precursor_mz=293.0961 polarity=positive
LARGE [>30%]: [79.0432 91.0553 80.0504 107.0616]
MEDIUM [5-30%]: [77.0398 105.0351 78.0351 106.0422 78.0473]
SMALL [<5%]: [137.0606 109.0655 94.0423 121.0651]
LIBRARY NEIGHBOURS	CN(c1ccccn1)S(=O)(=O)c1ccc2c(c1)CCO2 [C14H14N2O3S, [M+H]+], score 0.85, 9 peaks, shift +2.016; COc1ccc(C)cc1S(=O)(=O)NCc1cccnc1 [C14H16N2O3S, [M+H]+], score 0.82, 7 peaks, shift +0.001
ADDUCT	[M+H]+
NEUTRAL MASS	292.0882
FORMULA	C14H16N2O3S
FRAGMENTS	107.0616 C6H7N2+, 106.0422 C7H6O+, 105.0351 C7H5O+, 91.0553 C7H7+, 80.0504 C5H6N+, 79.0432 C5H5N+, 78.0351 C5H4N+, 77.0398 C6H5+
NAME	4-methoxy-N,3-dimethyl-N-(pyridin-2-yl)benzene-1-sulfonamide
SMILES	COc1ccc(S(=O)(=O)N(C)c2ccccn2)cc1C
INSTRUMENT	Bruker timsTOF Pro 2
COLLISION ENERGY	60 eV
CCS	164.7
